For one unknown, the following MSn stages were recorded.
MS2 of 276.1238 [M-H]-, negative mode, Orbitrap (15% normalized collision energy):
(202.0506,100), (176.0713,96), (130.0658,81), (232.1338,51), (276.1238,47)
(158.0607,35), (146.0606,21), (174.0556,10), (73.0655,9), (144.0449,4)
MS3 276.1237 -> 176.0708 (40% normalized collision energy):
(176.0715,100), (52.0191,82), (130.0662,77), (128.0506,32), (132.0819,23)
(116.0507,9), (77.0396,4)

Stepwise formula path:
C15H18NO4- -(C5H8O2)-> C10H10NO2-
Question: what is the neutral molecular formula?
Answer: C15H19NO4
Question: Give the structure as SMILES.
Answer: c1ccc2c(c1)N(C(=O)OC(C)(C)C)C(C(=O)O)CC2
